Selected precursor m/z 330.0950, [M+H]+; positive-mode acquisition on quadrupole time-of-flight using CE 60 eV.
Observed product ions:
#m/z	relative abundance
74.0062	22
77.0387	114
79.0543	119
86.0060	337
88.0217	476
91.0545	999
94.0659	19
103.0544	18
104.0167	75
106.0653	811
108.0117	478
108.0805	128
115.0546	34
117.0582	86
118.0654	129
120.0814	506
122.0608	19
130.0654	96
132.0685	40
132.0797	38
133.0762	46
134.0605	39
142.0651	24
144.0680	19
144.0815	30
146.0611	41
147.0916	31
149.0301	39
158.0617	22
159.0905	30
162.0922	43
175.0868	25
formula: C13H19N3O3S2
smiles: Cc1ccccc1NC(=O)C1CSCN1S(=O)(=O)N(C)C
